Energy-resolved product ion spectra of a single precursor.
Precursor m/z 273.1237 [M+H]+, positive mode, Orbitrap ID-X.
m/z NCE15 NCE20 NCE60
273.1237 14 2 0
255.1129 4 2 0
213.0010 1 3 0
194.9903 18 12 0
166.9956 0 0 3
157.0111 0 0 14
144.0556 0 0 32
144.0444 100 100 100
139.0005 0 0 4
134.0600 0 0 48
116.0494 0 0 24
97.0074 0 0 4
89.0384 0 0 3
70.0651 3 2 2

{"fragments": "144.0444 C9H6NO+; 116.0494 C8H6N+", "formula": "C15H16N2O3", "smiles": "O=C(O)CC1CCCN1C(=O)c1ccc2cc[nH]c2c1"}
